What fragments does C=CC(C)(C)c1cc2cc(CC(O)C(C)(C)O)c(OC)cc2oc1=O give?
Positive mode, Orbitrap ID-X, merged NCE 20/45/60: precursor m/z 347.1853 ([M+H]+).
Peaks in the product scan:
347.186,100 [C20H27O5+]
305.139,17 [C17H21O5+]
291.123,10
273.113,16 [C16H17O4+]
259.097,13 [C15H15O4+]
255.102,9 [C16H15O3+]
241.087,21 [C15H13O3+]
226.063,4 [C14H10O3+]
223.076,8 [C15H11O2+]
215.071,4 [C13H11O3+]
213.092,5 [C14H13O2+]
202.063,4 [C12H10O3+]
198.068,5 [C13H10O2+]
187.076,6 [C12H11O2+]
173.060,5 [C11H9O2+]
145.065,7 [C10H9O+]
